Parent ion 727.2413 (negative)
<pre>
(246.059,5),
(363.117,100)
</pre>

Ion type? [2M-H]-. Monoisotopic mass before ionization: 364.1245. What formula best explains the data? C21H20N2O2S. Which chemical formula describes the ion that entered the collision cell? C42H39N4O4S2-. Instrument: Bruker timsTOF Pro 2. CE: 40 eV. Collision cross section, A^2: 264.0.
